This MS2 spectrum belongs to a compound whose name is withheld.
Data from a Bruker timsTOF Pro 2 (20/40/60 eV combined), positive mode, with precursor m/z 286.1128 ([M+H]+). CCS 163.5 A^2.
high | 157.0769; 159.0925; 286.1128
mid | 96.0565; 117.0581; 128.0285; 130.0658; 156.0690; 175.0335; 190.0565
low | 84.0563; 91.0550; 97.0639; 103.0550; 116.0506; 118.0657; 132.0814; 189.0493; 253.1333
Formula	C14H15N5S
Smiles	Cc1ccccc1-n1ccnc1SCc1ncnn1C
